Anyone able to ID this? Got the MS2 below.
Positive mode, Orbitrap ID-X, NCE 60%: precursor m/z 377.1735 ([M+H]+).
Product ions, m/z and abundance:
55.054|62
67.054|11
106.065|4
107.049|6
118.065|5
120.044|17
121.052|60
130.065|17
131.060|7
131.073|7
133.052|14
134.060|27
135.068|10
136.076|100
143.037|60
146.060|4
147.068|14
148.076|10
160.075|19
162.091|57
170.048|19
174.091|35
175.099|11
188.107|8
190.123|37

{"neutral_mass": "376.1666", "precursor_ion": "C19H26ClN4O2+", "formula": "C19H25ClN4O2", "rdbe": "9", "groups": "amide; methoxy; aniline nitrogen; benzene ring; piperidine; pyrazole; aryl chloride", "smiles": "C1CC(NC(=O)Cn2nc(C)c(Cl)c2C)CCN1c1ccccc1OC"}
